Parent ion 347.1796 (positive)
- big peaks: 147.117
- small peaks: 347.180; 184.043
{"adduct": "[M+H]+", "neutral_mass": "346.1715", "formula": "C19H26N2O2S", "fragments": "147.117 C11H15+", "groups": "secondary amine; sulfonamide; benzene ring", "smiles": "CC(NCc1ccc(C(C)(C)C)cc1)c1cccc(S(N)(=O)=O)c1", "instrument": "Bruker timsTOF Pro 2", "collision_energy": "20 eV", "ccs": "195.7"}
